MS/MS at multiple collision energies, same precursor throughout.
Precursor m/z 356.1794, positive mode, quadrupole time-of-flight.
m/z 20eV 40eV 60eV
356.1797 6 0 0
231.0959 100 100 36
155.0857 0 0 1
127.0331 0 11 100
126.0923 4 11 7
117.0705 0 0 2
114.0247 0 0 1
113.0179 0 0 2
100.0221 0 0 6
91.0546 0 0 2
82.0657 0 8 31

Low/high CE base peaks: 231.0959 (C13H15N2S+) / 127.0331 (C5H7N2S+).
- The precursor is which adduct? [M+H]+
- What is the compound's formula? C20H25N3OS
- SMILES: O=C(CCC1CCNC1)Nc1nc2c(s1)CC(c1ccccc1)CC2
